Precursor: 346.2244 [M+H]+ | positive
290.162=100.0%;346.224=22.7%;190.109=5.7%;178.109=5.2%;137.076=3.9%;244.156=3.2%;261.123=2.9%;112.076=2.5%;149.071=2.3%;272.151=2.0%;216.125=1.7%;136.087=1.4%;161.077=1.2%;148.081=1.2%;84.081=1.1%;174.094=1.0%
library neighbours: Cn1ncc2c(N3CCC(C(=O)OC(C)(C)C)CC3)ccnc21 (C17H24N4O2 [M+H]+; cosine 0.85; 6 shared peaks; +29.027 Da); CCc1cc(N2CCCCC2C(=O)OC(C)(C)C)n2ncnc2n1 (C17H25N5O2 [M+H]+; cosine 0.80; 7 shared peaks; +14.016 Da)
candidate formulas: C9H29FN9O2P (+1.6 ppm), C18H27N5O2 (+1.9 ppm), C13H27F4N5O (+5.6 ppm), C15H31N5O2S (-7.9 ppm), C13H25F2N9 (-8.6 ppm); 19 CHNOPSFCl formulas within 10 ppm
formula: C18H27N5O2
fragments: 290.162 C14H20N5O2+, 244.156 C13H18N5+, 190.109 C9H12N5+, 178.109 C8H12N5+
smiles: CCCc1cc(N2CCC(C(=O)OC(C)(C)C)CC2)n2ncnc2n1
name: tert-butyl 1-{5-propyl-[1,2,4]triazolo[1,5-a]pyrimidin-7-yl}piperidine-4-carboxylate
instrument: Bruker timsTOF Pro 2
collision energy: stepped 20/40/60 eV
ccs: 189.3
